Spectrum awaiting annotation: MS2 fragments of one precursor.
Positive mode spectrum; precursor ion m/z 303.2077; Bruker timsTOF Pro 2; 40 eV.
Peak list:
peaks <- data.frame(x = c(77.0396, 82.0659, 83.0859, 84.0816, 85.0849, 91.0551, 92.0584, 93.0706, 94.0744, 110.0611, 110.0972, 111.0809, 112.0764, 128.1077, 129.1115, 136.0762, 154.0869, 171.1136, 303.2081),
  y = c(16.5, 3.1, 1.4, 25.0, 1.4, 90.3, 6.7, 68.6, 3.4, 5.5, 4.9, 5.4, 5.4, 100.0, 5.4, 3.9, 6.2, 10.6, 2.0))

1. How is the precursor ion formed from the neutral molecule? [M+H]+
2. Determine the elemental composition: C18H26N2O2
3. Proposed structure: CCC(Cc1ccccc1)NC(=O)N1C2CCC1CC(O)C2
